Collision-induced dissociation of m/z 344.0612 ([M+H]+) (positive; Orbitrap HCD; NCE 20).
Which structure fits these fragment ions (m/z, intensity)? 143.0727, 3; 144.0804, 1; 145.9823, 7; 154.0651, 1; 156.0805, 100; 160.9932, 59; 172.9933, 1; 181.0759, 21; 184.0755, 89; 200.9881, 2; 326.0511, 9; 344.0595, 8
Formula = C17H14ClN3OS
Groups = amide; aniline nitrogen; benzene ring; thiophene; aryl chloride
Smiles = O=C(CNc1cccc2ccccc12)NN=Cc1ccc(Cl)s1
